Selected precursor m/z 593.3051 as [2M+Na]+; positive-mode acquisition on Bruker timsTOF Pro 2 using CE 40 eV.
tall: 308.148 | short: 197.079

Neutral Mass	285.1576
Formula	C14H23NO5
Fragments	308.148 C14H23NNaO5+
Smiles	CC(OCC1CCCO1)C(=O)N1CCCC1(C)C(=O)O
Name	2-methyl-1-{2-[(oxolan-2-yl)methoxy]propanoyl}pyrrolidine-2-carboxylic acid
